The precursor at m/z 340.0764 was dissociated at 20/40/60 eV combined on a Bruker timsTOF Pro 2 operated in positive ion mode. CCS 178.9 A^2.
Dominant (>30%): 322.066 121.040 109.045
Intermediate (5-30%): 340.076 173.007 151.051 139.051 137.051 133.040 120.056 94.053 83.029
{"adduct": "[M+H]+", "fragments": "322.066 C14H13FN3O3S+; 173.007 C7H6FO2S+; 151.051 C7H7N2O2+; 133.040 C7H5N2O+; 121.040 C6H5N2O+; 120.056 C6H6N3+; 109.045 C7H6F+; 94.053 C5H6N2+", "diagnostic_ions": "109.045 = fluorobenzyl", "formula": "C14H14FN3O4S", "rdbe": "9", "smiles": "Cc1ccc(S(=O)(=O)N2CC(c3cc(C(=O)O)[nH]n3)C2)cc1F", "name": "3-[1-(3-fluoro-4-methylbenzenesulfonyl)azetidin-3-yl]-1H-pyrazole-5-carboxylic acid"}
